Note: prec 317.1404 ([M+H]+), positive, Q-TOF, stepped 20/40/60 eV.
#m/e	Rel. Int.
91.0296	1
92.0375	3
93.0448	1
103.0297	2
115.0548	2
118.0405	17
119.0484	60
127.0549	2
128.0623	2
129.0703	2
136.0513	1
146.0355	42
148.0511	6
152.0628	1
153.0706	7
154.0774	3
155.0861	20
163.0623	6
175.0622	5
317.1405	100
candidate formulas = C10H25ClN4O3S (-1.5 ppm), C19H16N4O (+2.3 ppm), C13H18F2N4O3 (-5.0 ppm), C8H24N6O3S2 (-6.3 ppm); 47 CHNOPSFCl formulas within 10 ppm
formula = C19H16N4O
smiles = n1c[nH]c2ncc(C(=O)NCCc3cccc4ccccc34)cc12
